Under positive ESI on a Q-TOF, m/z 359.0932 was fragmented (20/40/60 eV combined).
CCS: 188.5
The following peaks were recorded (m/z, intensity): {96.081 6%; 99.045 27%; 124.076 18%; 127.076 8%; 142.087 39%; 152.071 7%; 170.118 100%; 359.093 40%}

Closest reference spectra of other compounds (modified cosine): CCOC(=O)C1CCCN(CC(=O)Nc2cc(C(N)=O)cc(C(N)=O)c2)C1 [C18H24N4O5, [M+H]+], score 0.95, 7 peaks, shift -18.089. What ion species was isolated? [M+H]+. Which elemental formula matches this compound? C16H20Cl2N2O3. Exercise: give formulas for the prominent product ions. 170.118 C9H16NO2+; 142.087 C7H12NO2+; 127.076 C7H11O2+; 124.076 C7H10NO+; 99.045 C5H7O2+. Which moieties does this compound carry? ester; amide; tertiary amine; benzene ring; piperidine; aryl chloride. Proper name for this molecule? ethyl 1-{[(2,5-dichlorophenyl)carbamoyl]methyl}piperidine-3-carboxylate. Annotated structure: CCOC(=O)C1CCCN(CC(=O)Nc2cc(Cl)ccc2Cl)C1.
